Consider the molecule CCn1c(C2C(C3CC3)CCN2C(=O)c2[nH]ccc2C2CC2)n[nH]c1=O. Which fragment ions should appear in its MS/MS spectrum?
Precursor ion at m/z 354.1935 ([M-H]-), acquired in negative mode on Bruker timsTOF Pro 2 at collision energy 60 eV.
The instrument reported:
# strong
84.0199; 98.0354; 106.0662; 112.0512; 131.0619; 149.0721; 164.0833
# medium
104.0378; 112.0555; 117.0447; 119.0619; 193.1094
Ion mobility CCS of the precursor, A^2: 185.8
